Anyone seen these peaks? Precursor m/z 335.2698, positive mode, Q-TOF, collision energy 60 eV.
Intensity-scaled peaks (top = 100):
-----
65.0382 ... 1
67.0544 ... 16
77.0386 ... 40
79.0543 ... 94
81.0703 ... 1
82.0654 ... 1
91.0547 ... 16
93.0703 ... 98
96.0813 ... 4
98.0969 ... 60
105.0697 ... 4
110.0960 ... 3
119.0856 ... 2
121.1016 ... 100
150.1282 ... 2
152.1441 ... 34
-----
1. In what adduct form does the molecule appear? [M+H]+
2. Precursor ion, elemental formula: C20H35N2O2+
3. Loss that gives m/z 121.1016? C11H22N2O2
4. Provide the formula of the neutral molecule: C20H34N2O2
5. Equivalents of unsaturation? 5
6. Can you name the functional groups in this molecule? amide; alcohol; tertiary amine; piperidine
7. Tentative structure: O=C(NCC1CCN(CC2CC2)CC1)C1CC2CC(O)CC(C2)C1
